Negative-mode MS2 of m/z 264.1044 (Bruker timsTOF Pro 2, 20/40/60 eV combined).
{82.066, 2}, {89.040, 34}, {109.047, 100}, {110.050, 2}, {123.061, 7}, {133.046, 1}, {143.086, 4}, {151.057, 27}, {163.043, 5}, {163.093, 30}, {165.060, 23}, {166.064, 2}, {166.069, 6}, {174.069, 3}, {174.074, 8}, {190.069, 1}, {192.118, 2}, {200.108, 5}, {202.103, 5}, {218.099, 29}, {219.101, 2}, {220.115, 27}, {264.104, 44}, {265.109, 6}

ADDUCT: [M-H]-
NEUTRAL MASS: 265.1114
CANDIDATE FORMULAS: C14H16FNO3 (+1.0 ppm), C17H15NO2 (+5.3 ppm), C9H19N3O4S (+7.7 ppm), C12H13F2N5 (-8.4 ppm); 16 CHNOPSFCl formulas within 10 ppm
FORMULA: C14H16FNO3
SMILES: Cc1ccc(C(=O)N(CC(=O)O)CC2CC2)cc1F
